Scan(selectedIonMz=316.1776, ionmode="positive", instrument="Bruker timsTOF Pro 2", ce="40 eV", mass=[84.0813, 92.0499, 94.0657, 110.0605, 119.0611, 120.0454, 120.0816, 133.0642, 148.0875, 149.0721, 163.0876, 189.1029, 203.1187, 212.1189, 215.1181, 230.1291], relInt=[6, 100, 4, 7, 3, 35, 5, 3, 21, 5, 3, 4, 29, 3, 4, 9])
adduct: [M+H]+
precursor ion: C16H22N5O2+
diagnostic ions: 84.0813 = tetrahydropyridinium (piperidine type)
formula: C16H21N5O2
rdbe: 9
groups: amide, methoxy, pyridine, piperidine
smiles: COCc1n[nH]c(C2CCCCN2C(=O)c2cccc(C)n2)n1
